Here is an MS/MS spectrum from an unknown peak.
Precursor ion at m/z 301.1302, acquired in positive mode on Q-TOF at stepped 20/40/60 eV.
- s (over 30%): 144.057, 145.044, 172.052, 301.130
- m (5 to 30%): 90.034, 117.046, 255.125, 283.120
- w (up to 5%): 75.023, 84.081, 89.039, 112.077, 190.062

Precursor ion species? [M+H]+. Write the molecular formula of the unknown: C15H16N4O3. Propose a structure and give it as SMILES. OC(=O)C1CCCN(C(=O)c2cccc(-n3cncn3)c2)C1.
